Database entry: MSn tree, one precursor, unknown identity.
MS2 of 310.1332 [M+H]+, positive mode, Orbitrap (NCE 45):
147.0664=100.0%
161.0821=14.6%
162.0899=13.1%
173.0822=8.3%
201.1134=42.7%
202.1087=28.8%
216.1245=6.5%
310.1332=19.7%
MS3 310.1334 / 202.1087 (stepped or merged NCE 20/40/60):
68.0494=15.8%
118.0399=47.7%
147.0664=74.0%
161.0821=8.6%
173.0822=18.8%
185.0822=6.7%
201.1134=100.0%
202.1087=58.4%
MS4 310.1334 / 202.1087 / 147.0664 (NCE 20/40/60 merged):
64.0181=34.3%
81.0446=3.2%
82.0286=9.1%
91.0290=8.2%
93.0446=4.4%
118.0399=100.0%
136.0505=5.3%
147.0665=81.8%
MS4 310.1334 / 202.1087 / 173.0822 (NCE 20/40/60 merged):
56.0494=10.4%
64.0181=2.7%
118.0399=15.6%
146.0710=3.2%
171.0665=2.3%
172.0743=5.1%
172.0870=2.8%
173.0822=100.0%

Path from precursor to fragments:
C13H20N5O2S+, minus C3H8O2S gives C10H12N5+, minus C3H5N gives C7H7N4+
C13H20N5O2S+, minus C3H8O2S gives C10H12N5+, minus CH3N gives C9H9N4+
Q: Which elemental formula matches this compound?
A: C13H19N5O2S
Q: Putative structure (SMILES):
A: CN(C1CCN(c2ncnc3[nH]ccc23)CC1)S(C)(=O)=O
